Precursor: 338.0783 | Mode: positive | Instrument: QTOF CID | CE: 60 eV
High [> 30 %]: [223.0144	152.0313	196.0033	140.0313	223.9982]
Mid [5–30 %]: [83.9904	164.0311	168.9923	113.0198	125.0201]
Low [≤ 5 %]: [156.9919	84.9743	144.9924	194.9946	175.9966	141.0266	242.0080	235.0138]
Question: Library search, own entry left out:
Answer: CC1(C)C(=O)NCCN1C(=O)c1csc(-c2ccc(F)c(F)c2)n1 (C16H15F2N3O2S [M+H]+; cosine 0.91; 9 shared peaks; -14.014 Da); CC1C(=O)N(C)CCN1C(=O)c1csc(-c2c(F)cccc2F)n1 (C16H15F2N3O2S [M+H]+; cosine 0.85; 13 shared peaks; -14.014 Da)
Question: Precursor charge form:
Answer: [M+H]+
Question: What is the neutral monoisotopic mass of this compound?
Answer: 337.0697
Question: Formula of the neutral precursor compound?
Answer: C15H13F2N3O2S
Question: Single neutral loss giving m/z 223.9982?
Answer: C5H10N2O
Question: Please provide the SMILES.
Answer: CC1C(=O)NCCN1C(=O)c1csc(-c2ccc(F)c(F)c2)n1
